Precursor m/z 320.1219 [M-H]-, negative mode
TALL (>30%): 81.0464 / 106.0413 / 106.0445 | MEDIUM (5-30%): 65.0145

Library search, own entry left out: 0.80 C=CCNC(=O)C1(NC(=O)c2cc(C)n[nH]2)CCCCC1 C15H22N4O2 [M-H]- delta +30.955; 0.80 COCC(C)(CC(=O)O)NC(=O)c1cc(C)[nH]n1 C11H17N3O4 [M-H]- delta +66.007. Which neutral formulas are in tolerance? C16H17F2N3O2 (+0.9 ppm), C16H20FN3OS (-6.0 ppm), C10H19F4N3O4 (-6.2 ppm), C8H18F3N5O5 (+9.9 ppm); 43 CHNOPSFCl formulas within 10 ppm. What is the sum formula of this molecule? C16H17F2N3O2. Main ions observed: 106.0413 C5H4N3-; 65.0145 C3HN2-. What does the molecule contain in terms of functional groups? amide; benzene ring; pyrazole; aryl fluoride. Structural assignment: Cc1[nH]ncc1C(=O)NC1(c2ccc(F)cc2F)CCOCC1. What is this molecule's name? N-[4-(2,4-difluorophenyl)oxan-4-yl]-5-methyl-1H-pyrazole-4-carboxamide. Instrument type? Bruker timsTOF Pro 2. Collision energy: 60 eV. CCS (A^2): 176.1.
